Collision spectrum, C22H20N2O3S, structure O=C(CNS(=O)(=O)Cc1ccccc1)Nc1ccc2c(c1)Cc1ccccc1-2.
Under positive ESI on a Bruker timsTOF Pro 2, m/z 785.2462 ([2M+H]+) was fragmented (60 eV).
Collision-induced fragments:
	65.0387 (rel. 2)
	91.0549 (rel. 100) = C7H7+
	120.0821 (rel. 39) = C8H10N+
	181.0879 (rel. 12)
	182.0982 (rel. 3)
	194.0979 (rel. 33) = C14H12N+
	272.1438 (rel. 95)
Ion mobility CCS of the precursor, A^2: 271.5
